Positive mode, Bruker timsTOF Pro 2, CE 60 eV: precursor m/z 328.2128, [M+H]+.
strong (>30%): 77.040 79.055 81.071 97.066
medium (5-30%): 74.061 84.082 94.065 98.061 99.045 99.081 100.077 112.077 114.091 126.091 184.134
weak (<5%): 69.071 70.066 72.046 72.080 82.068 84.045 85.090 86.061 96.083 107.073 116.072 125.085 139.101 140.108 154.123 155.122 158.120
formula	C17H29NO5
groups	amide, morpholine
smiles	C1(COC(C)C(=O)N2CCOC3(CCCOC3)C2)CCCCO1
